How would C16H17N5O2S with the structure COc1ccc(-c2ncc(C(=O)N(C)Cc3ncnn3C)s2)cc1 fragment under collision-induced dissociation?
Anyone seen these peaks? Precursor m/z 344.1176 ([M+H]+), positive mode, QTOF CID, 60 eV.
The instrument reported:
-----
133.053/100%
190.033/47% [C10H8NOS+]
103.042/10%
146.061/7%
175.009/7%
163.022/5%
147.014/4% [C8H5NS+]
77.039/4% [C6H5+]
192.031/3%
90.034/2%
-----
